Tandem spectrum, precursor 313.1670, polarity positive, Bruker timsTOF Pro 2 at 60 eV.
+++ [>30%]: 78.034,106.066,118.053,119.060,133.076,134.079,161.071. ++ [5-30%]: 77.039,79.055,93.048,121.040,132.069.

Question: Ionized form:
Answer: [M+H]+
Question: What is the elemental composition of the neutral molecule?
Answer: C17H20N4O2
Question: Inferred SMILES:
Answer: C1CCC(c2cc(C)no2)N1C(=O)c1ccc(NC2CC2)nc1
